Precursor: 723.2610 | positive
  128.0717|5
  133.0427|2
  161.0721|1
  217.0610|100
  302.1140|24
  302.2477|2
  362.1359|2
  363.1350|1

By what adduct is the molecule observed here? [2M+H]+
Monoisotopic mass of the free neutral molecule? 361.1274
Provide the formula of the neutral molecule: C17H19N3O6
Key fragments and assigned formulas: 302.1140 C15H16N3O4+; 217.0610 C11H9N2O3+; 128.0717 C6H10NO2+
What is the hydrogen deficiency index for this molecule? 10
Translate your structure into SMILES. CCn1c(=O)[nH]c2cc(C(=O)N3CCOC(CC(=O)O)C3)ccc2c1=O
Which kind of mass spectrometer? Bruker timsTOF Pro 2
Which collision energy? 60 eV
Collision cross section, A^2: 265.7
